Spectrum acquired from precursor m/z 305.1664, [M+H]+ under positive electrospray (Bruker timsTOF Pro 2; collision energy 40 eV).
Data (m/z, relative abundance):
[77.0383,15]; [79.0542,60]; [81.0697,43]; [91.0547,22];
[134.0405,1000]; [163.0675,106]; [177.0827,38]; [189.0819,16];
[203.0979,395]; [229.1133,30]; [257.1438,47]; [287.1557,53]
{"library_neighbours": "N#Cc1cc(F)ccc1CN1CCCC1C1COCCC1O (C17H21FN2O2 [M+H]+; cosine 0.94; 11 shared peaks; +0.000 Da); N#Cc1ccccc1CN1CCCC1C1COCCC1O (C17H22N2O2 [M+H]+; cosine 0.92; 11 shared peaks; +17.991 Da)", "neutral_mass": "304.1587", "formula": "C17H21FN2O2", "neutral_losses": "H2O (water) to 287.1557", "rdbe": "8", "groups": "alcohol, tertiary amine, nitrile, benzene ring, pyrrolidine, aryl fluoride", "smiles": "N#Cc1ccc(F)c(CN2CCCC2C2COCCC2O)c1"}
